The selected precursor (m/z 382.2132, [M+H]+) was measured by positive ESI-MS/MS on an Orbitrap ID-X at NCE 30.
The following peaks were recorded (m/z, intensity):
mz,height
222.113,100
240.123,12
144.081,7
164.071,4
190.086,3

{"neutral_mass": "381.2052", "formula": "C22H27N3O3", "fragments": "222.113 C12H16NO3+; 164.071 C9H10NO2+; 144.081 C10H10N+", "rdbe": "11", "class": "Indoles and derivatives / Indoles", "groups": "amide; methoxy; benzene ring; pyridine; indole", "smiles": "COCCCn1c(C)cc(C)c(C(=O)NCCc2c[nH]c3ccccc23)c1=O"}
